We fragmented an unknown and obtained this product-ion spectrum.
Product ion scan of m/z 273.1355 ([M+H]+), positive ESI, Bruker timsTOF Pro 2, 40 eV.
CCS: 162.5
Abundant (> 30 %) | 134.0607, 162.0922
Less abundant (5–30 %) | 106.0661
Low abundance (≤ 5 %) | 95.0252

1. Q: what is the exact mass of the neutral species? 272.1273
2. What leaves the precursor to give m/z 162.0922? C4H5N3O
3. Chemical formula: C14H16N4O2
4. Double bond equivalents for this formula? 9
5. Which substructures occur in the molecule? amide; pyridine; pyrazole
6. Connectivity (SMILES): O=C(NC1CCCOC1c1ccncc1)c1cc[nH]n1
